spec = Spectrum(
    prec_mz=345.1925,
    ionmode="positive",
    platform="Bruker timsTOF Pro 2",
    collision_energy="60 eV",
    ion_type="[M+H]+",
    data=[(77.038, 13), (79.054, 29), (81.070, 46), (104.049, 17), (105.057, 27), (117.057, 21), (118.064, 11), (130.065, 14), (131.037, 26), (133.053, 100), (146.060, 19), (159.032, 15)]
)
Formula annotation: C18H24N4O3
Top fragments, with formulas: 133.053 C6H5N4+; 131.037 C6H3N4+; 105.057 C7H7N+; 81.070 C6H9+; 79.054 C6H7+
Hallmark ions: 77.038 = phenyl
Top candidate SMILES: COc1ccc(-n2cc(C(=O)N(C)C3CCC(OC)CC3)nn2)cc1
